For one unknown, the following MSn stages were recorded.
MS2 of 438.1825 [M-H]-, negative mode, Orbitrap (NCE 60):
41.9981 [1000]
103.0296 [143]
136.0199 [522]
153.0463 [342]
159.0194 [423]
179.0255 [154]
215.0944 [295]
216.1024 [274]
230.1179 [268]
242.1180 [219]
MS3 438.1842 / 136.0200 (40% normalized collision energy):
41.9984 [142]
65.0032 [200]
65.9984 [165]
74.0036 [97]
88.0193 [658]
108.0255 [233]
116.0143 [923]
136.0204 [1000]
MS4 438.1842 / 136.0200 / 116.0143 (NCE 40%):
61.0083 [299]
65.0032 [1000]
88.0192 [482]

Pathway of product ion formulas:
C24H25FN3O4-, minus C17H22N2O3 gives C7H3FNO-, minus FH gives C7H2NO-
FORMULA: C24H26FN3O4
SMILES: CC1c2cc3c(cc2C2(CCCC2)CN1C(=O)Nc1ccc(F)c(C(N)=O)c1)OCCO3
